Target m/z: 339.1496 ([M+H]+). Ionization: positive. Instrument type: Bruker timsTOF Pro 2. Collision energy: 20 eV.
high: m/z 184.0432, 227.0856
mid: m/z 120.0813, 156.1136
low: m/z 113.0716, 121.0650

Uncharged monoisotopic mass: 338.1413. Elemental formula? C15H22N4O3S. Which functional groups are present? tertiary amine; sulfonamide; benzene ring. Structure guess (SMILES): S(N)(=O)(=O)c1ccc(C(C)N(C)Cc2nc(CCC)no2)cc1.
